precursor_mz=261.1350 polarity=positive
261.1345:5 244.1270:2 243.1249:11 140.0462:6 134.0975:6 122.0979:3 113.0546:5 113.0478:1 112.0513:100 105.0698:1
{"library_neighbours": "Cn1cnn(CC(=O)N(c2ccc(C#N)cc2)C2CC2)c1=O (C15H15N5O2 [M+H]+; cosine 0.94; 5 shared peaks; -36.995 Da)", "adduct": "[M+H]+", "formula": "C13H16N4O2", "fragments": "243.1249 C13H15N4O+; 134.0975 C9H12N+; 112.0513 C4H6N3O+", "neutral_losses": "H2O (water) to 243.1249", "smiles": "Cc1ccc(NC(=O)Cn2ncn(C)c2=O)c(C)c1", "name": "N-(2,4-dimethylphenyl)-2-(4-methyl-5-oxo-4,5-dihydro-1H-1,2,4-triazol-1-yl)acetamide", "instrument": "Bruker timsTOF Pro 2", "collision_energy": "stepped 20/40/60 eV", "ccs": "158.9"}
